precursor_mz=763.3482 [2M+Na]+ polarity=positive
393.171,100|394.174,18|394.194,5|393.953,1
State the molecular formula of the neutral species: C20H23FN4O2. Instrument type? Bruker timsTOF Pro 2. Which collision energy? 20 eV. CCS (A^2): 278.4.
